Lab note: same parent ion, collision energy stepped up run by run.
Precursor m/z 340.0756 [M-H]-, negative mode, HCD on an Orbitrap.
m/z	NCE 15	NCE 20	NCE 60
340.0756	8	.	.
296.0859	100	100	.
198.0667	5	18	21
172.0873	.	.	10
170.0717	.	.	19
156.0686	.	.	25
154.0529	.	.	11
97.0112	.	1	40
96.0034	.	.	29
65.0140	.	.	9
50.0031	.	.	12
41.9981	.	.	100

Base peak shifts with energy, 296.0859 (C16H14N3OS-) first, then 41.9981 (CNO-) at the top of the ramp.
Main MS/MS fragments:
296.0859 C16H14N3OS-; 198.0667 C11H8N3O-; 172.0873 C10H10N3-; 170.0717 C10H8N3-; 97.0112 C5H5S-; 96.0034 C5H4S-; 50.0031 C3N-; 41.9981 CNO-
Formula:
C17H15N3O3S
In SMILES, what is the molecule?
O=C(Cc1cccs1)NCc1cccc(-n2ccc(C(=O)O)n2)c1
